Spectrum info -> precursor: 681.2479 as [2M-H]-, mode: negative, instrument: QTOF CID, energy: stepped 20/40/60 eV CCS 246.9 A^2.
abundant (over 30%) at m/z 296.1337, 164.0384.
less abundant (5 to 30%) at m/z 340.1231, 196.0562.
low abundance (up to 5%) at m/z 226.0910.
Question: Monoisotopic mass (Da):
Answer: 341.1297
Question: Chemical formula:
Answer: C16H23NO5S
Question: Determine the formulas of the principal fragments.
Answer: 340.1231 C16H22NO5S-; 296.1337 C15H22NO3S-; 196.0562 C10H12O2S-; 164.0384 C5H10NO3S-
Question: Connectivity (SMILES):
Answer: Cc1cc(C)c(S(=O)(=O)N(C)C2CCOC2)c(C)c1CC(=O)O
Question: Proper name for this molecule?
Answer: 2-{2,4,6-trimethyl-3-[methyl(oxolan-3-yl)sulfamoyl]phenyl}acetic acid
